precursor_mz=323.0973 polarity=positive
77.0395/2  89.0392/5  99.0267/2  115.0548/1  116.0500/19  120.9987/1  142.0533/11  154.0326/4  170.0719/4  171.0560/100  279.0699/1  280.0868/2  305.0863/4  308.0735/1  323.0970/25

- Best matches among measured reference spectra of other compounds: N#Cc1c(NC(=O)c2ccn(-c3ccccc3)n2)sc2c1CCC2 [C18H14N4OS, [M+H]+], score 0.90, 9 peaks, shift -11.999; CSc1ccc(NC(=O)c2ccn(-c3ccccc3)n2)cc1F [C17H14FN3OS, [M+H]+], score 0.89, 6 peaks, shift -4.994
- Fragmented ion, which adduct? [M+H]+
- Chemical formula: C17H14N4OS
- Which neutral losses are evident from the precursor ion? H2O (water) to 305.0863
- Connectivity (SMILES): CCc1cc(C#N)c(NC(=O)c2ccn(-c3ccccc3)n2)s1
- Instrument: Bruker timsTOF Pro 2
- Collision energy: stepped 20/40/60 eV
